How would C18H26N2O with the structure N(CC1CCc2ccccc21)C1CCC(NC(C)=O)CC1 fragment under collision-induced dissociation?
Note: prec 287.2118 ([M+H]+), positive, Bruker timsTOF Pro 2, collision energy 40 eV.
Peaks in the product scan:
140.108 3 C8H14NO+
131.086 100 C10H11+
129.070 6 C10H9+
116.063 5 C9H8+
98.097 10 C6H12N+
91.055 24 C7H7+
81.071 11 C6H9+
79.055 2 C6H7+
Ion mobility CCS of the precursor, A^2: 169.6
